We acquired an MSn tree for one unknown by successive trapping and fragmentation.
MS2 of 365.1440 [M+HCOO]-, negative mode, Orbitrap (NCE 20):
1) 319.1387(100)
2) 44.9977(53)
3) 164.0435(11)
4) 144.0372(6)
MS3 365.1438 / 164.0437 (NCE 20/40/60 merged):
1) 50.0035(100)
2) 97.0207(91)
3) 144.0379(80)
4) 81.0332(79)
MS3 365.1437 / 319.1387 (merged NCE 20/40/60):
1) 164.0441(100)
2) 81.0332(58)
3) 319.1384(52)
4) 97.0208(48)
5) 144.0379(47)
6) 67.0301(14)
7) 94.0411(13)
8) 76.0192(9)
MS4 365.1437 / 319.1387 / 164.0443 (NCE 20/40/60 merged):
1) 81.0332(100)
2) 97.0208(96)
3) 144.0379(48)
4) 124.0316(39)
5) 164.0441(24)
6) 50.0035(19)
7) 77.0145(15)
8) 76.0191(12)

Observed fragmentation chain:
C14H20F3N4O4-, minus C9H15NO4 gives C5H5F3N3-
C14H20F3N4O4-, minus CH2O2 gives C13H18F3N4O2-, minus C8H13NO2 gives C5H5F3N3-
1. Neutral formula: C13H19F3N4O2
2. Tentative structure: CC1(C)CC(NC(=O)Nc2cnn(CC(F)(F)F)c2)CCO1
